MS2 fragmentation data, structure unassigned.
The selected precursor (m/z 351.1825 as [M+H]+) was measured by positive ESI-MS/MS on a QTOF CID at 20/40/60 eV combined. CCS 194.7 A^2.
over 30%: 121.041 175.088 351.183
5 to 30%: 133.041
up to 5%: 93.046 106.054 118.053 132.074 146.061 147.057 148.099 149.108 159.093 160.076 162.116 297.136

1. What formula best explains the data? C20H22N4O2
2. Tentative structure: O=C(NCCC1C(=O)Nc2ccccc21)c1ccc(NCC2CC2)nc1
